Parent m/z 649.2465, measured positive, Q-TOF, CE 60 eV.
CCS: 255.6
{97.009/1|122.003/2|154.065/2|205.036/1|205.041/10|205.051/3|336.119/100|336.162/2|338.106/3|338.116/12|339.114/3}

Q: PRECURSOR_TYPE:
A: [2M+Na]+
Q: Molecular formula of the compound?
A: C14H23N3OS2
Q: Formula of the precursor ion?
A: C28H46N6NaO2S4+
Q: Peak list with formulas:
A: 336.119 C14H23N3NaOS2+; 205.041 C8H10N2NaOS+
Q: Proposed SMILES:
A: CCC(NC(=O)N1CCSC(C)(C)C1)c1ncc(C)s1
Q: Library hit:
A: 2,2-dimethyl-N-[1-(5-methyl-1,3-thiazol-2-yl)propyl]thiomorpholine-4-carboxamide
